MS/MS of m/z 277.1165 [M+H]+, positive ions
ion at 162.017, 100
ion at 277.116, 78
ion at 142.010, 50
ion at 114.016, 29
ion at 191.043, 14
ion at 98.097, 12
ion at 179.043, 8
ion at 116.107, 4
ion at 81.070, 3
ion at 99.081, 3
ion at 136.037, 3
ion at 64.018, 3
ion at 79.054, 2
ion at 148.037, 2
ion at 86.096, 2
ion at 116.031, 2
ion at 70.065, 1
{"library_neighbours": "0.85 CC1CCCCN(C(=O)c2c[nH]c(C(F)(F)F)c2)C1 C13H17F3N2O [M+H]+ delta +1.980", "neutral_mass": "276.1086", "formula": "C12H15F3N2O2", "fragments": "191.043 C7H6F3N2O+; 179.043 C6H6F3N2O+; 162.017 C6H3F3NO+; 142.010 C6H2F2NO+; 116.107 C6H14NO+; 99.081 C6H11O+; 98.097 C6H12N+; 81.070 C6H9+", "rdbe": "5", "smiles": "c1(C(=O)NCC2(CC)COC2)ccc(C(F)(F)F)[nH]1", "instrument": "Bruker timsTOF Pro 2", "collision_energy": "stepped 20/40/60 eV", "ccs": "159.1"}
